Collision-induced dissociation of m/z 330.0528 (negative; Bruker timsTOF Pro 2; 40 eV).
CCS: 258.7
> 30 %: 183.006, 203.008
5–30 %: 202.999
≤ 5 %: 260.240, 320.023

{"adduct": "[M-H]-", "neutral_mass": "331.0602", "precursor_ion": "C13H11F3N3O2S-", "fragments": "203.008 C7H2F3N2O2-", "formula": "C13H12F3N3O2S", "rdbe": "8", "groups": "urea, pyridine, thiophene, trifluoromethyl", "smiles": "CN(Cc1ccsc1)C(=O)Nc1cc(C(F)(F)F)c[nH]c1=O"}
